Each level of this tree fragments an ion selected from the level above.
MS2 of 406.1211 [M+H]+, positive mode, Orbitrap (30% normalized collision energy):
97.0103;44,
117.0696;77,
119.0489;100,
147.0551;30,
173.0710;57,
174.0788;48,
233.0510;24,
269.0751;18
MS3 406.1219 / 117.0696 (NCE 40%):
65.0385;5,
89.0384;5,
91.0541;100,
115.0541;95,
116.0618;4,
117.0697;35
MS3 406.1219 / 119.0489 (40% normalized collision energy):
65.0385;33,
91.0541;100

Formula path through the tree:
C22H20N3O3S+, minus C14H13N3O2S gives C8H7O+
{"formula": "C22H19N3O3S", "smiles": "Cc1ccccc1-c1nnc(COc2ccc(NC(=O)Cc3cccs3)cc2)o1", "name": "N-(4-{[5-(2-METHYLPHENYL)-1,3,4-OXADIAZOL-2-YL]METHOXY}PHENYL)-2-(THIOPHEN-2-YL)ACETAMIDE"}
